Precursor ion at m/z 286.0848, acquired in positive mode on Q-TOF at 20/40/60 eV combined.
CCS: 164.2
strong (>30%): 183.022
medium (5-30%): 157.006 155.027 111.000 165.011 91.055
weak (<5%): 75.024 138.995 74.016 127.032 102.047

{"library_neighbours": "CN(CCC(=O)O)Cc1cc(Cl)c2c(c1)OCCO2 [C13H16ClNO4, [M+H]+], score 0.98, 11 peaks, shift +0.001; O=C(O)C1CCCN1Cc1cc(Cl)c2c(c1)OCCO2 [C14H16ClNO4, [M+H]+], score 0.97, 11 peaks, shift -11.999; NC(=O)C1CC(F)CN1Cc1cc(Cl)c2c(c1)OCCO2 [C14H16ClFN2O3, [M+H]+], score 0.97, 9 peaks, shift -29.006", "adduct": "[M+H]+", "formula": "C13H16ClNO4", "fragments": "183.022 C9H8ClO2+, 165.011 C9H6ClO+, 157.006 C7H6ClO2+, 155.027 C8H8ClO+, 111.000 C6H4Cl+, 91.055 C7H7+, 75.024 C6H3+", "diagnostic_ions": "91.055 = benzyl/tropylium", "smiles": "CC(C(=O)O)N(C)Cc1cc(Cl)c2c(c1)OCCO2"}
